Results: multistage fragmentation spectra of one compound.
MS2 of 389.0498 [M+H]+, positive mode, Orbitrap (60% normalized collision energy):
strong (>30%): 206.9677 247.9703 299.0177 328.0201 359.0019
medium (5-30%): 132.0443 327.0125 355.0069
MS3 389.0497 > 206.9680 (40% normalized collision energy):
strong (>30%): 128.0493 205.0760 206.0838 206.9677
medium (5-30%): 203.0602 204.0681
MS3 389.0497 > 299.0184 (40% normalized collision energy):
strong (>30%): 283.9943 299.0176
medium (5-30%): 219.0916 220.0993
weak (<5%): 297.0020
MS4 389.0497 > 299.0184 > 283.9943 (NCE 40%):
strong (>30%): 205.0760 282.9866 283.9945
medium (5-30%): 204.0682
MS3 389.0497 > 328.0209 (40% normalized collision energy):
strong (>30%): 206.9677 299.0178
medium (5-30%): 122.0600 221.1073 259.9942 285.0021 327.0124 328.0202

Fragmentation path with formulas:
C18H18BrN2O3+ -(C9H12NO3)-> C9H6BrN+
C18H18BrN2O3+ -(C3H6O3)-> C15H12BrN2+ -(CH3)-> C14H9BrN2+
C18H18BrN2O3+ -(C2H5O2)-> C16H13BrN2O+
Formula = C18H17BrN2O3
Name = SGC-GAK-1
Smiles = COc1cc(Nc2ccnc3ccc(Br)cc23)cc(OC)c1OC
